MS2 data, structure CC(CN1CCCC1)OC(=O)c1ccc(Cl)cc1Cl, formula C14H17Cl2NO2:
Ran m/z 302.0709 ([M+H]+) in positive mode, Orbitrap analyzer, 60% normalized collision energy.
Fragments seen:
+++ above 30% of base peak: 172.9552	112.1116 | ++ 5-30%: 70.0647	55.0539	110.0960 | + below 5%: 42.0336	97.0881	58.0648	41.0384
